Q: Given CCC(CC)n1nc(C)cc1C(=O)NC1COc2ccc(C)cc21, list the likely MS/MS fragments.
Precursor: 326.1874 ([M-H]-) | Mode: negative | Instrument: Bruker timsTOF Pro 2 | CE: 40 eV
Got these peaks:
large: 81.046 [C4H5N2-] 131.050 [C9H7O-] | medium: 110.098 132.046 [C8H6NO-] 218.131 [C12H16N3O-] 107.050 [C7H7O-] 326.189 [C19H24N3O2-] 148.077 [C9H10NO-] 121.066 [C8H9O-] | small: 198.032 174.056 [C10H8NO2-] 147.047 [C9H7O2-] 123.058
